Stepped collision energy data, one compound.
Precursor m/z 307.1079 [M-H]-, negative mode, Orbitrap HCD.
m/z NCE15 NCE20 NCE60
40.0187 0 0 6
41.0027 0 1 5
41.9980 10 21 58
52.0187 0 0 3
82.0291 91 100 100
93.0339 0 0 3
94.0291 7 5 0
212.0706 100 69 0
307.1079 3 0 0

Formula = C18H16N2O3
Smiles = Cc1oncc1CNC(=O)c1ccc(Oc2ccccc2)cc1
Name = N-((5-methylisoxazol-4-yl)methyl)-4-phenoxybenzamide
